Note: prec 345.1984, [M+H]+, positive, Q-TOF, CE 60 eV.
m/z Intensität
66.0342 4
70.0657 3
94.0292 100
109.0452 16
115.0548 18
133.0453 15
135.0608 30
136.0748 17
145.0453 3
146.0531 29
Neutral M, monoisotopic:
344.1900
Precursor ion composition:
C20H26FN2O2+
Label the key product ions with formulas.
146.0531 C10H7F+, 136.0748 C8H10NO+, 135.0608 C9H8F+, 133.0453 C9H6F+, 115.0548 C9H7+, 109.0452 C7H6F+, 94.0292 C5H4NO+, 66.0342 C4H4N+
Fragment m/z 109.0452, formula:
C7H6F+
Which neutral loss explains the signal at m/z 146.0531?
C10H19N2O2
Characteristic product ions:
109.0452 = fluorobenzyl
State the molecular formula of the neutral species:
C20H25FN2O2
Double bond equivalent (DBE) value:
9
What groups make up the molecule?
amide; benzene ring; aryl fluoride
Canonical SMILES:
N(C)(C(=O)c1cccn1C(C)C)C1CCOC(c2ccc(F)cc2)C1
